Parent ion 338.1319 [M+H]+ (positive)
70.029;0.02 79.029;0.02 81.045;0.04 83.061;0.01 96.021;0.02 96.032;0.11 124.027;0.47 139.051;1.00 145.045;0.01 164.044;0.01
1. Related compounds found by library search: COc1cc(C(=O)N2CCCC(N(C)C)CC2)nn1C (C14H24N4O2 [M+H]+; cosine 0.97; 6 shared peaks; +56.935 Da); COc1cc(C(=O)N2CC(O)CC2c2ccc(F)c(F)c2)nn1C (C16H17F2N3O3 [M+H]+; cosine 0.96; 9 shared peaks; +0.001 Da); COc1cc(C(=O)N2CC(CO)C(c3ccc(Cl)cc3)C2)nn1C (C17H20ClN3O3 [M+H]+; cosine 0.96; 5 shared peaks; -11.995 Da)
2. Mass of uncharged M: 337.1238
3. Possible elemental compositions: C16H17F2N3O3 (+2.4 ppm), C10H19F4N3O5 (-4.3 ppm), C9H20FN9S2 (-6.2 ppm), C11H23F4N3S2 (-6.9 ppm), C14H16F5N3O (+9.7 ppm); 59 CHNOPSFCl formulas within 10 ppm
4. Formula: C16H17F2N3O3
5. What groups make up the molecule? amide; alcohol; methoxy; benzene ring; pyrrolidine; pyrazole; aryl fluoride
6. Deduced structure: COc1cc(C(=O)N2CC(O)CC2c2cc(F)ccc2F)nn1C
7. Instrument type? Bruker timsTOF Pro 2
8. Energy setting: 60 eV
9. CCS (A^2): 175.6
